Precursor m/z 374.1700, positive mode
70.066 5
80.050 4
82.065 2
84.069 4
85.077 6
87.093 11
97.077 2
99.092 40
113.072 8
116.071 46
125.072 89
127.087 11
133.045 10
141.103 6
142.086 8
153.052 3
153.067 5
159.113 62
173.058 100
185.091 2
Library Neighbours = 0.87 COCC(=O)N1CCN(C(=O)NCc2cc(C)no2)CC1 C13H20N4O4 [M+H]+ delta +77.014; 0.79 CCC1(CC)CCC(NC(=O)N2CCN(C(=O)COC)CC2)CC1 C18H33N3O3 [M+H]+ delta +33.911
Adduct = [M+H]+
Neutral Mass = 373.1613
Formula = C17H22F3N3O3
Fragments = 173.058 C9H8F3+; 159.113 C7H15N2O2+; 116.071 C5H10NO2+
Rdbe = 7
Groups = amide, methoxy, urea, benzene ring, piperazine, trifluoromethyl
Name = 4-(2-methoxyacetyl)-N-{[2-methyl-4-(trifluoromethyl)phenyl]methyl}piperazine-1-carboxamide
Smiles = COCC(=O)N1CCN(C(=O)NCc2ccc(C(F)(F)F)cc2C)CC1
Instrument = Bruker timsTOF Pro 2
Collision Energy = 40 eV
Ccs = 173.7
